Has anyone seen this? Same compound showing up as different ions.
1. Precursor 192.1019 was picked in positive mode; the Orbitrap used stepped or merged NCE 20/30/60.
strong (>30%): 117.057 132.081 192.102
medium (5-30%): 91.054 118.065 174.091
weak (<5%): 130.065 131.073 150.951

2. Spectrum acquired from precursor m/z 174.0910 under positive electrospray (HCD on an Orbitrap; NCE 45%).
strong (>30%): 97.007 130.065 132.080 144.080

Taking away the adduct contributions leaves 191.0946 from 192.1019 as [M+H]+, 191.0943 from 174.0910 as [M+H-H2O]+.
Question: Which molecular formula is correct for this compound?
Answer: C11H13NO2
Question: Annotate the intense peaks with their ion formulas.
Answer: from the [M+H-H2O]+ precursor, 144.080 C10H10N+, 132.080 C9H10N+, 130.065 C9H8N+, 97.007 C8H+
Question: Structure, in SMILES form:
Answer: CN1CC(CC(=O)O)c2ccccc21
